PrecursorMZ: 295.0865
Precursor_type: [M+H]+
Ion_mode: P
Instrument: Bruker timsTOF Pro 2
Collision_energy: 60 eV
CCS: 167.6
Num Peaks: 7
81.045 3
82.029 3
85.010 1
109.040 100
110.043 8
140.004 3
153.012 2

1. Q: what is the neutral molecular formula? C12H14N4O3S
2. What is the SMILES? CCc1nc(NC(=O)c2ccnn2C)sc1C(=O)OC
